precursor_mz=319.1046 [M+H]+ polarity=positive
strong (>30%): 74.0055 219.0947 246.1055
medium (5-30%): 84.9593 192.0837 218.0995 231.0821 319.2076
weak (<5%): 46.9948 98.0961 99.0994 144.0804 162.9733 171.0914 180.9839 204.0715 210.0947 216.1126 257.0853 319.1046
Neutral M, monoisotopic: 318.0973. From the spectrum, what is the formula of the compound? C15H18N4S2. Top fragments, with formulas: 257.0853 C13H13N4S+, 192.0837 C11H14NS+, 144.0804 C10H10N+. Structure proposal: c12cc(-c3cnnc(SC)n3)nc(SC)c1CCCCC2. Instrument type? Orbitrap ID-X. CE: NCE 45%.
